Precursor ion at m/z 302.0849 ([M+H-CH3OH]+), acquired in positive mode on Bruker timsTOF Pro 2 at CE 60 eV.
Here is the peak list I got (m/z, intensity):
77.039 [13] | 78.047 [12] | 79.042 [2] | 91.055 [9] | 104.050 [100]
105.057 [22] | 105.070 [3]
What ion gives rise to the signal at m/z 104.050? C7H6N+. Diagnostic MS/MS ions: 77.039 = phenyl. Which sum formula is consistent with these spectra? C17H19NO4S. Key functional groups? ester; methoxy; aniline nitrogen; sulfonamide; benzene ring. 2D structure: COC(=O)c1ccc(C)c(NS(=O)(=O)c2ccc(C)cc2C)c1.
